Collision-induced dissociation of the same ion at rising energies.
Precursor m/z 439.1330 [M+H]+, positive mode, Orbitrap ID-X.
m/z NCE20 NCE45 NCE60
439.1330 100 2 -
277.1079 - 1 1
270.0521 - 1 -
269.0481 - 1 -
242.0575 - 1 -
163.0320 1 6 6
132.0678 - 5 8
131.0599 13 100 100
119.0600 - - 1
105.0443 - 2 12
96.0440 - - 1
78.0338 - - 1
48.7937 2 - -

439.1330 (C24H19N6OS+) is most intense at low collision energy but is overtaken by 131.0599 (C8H7N2+) at high collision energy.
- Composition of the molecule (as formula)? C24H18N6OS
- Compound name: 3-[({IMIDAZO[1,2-A]PYRIDIN-2-YL}METHYL)SULFANYL]-5-(4-METHOXYPHENYL)-[1,2,4]TRIAZOLO[4,3-C]QUINAZOLINE
- Top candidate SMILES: c1cccc2nc(-c3ccc(OC)cc3)n3c(SCc4cn5ccccc5n4)nnc3c12
